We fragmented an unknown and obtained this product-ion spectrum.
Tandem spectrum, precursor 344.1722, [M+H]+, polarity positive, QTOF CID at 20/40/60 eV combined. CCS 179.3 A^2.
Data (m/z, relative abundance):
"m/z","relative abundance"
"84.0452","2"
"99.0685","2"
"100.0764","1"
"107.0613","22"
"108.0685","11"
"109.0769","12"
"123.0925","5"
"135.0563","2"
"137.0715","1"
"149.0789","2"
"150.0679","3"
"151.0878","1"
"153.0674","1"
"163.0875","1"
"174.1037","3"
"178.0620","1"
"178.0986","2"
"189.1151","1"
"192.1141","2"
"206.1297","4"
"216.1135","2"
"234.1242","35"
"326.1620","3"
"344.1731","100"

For [M+H]+ the neutral molecule weighs 344.1722 - 1.0073 = 343.1649.
Within 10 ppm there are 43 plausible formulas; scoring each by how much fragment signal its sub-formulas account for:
C17H21N5O3 +1.4 ppm, 100%
C15H26N3O4P -3.4 ppm, 100%
C11H22N9O2P +4.4 ppm, 100%
C15H20F3N5O +8.5 ppm, 100%
Coverage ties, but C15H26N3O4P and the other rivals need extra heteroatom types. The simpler C17H21N5O3 is right (+1.4 ppm; RDBE 10).
So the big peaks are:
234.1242 C12H16N3O2+, loss of C5H6N2O
206.1297 C11H16N3O+, loss of C6H6N2O2
150.0679 C7H8N3O+, loss of C10H14N2O2
123.0925 C7H11N2+, loss of C10H11N3O3
109.0769 C6H9N2+, loss of C11H13N3O3
108.0685 C6H8N2+, loss of C11H14N3O3
107.0613 C6H7N2+, loss of C11H15N3O3
Which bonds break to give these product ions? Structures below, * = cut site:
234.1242 *C1C(C)OCCN1C(=O)c1cc(C)nc(C)n1
150.0679 *N(*)C(=O)c1cc(C)nc(C)n1
109.0769 *c1cc(C)nc(C)n1
108.0685 *c1cc(C)nc(C)n1
Spectrum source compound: Cc1cc(C(=O)N2CCOC(C)C2c2nc(C3CC3)no2)nc(C)n1, C17H21N5O3.
